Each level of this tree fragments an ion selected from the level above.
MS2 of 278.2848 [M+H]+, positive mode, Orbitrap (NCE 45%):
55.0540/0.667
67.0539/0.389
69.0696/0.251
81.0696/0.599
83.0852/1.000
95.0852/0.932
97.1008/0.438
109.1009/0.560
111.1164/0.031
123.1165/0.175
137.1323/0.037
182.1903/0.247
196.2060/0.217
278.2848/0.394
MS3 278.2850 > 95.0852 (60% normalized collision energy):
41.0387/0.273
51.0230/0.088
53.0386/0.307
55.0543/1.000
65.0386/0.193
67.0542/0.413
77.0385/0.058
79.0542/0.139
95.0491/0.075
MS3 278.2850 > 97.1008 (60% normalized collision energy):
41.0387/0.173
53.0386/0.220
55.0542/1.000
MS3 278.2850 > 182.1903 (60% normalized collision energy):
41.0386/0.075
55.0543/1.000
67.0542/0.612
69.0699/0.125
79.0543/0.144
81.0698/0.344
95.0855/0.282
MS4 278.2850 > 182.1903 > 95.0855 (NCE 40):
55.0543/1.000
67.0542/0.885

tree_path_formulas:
C19H36N+ -(C12H25N)-> C7H11+
C19H36N+ -(C12H23N)-> C7H13+
C19H36N+ -(C7H12)-> C12H24N+ -(C5H13N)-> C7H11+
FORMULA: C19H35N
CLASS: Organoheterocyclic compounds / Piperidines
SMILES: C1CCC(C(CC2CCCCN2)C2CCCCC2)CC1
NAME: Perhexiline
